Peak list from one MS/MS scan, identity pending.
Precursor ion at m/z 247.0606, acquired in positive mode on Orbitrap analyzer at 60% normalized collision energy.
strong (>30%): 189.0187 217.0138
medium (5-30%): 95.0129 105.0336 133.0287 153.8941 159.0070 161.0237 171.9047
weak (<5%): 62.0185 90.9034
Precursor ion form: [M+H]+. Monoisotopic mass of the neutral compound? 246.0528. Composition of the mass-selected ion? C13H11O5+. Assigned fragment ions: 217.0138 C11H5O5+, 189.0187 C10H5O4+. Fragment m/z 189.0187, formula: C10H5O4+. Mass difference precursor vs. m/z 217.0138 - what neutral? C2H6. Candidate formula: C13H10O5. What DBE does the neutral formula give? 9. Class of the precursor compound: Coumarins and derivatives / Furanocoumarins. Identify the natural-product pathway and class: Shikimates and Phenylpropanoids; Coumarins. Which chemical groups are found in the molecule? methoxy, benzene ring, furan. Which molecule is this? Isopimpinellin. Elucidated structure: COc1c2ccoc2c(OC)c2oc(=O)ccc12. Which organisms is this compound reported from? Apium graveolens, Toddalia asiatica, Ruta graveolens, Cnidium monnieri, among others.
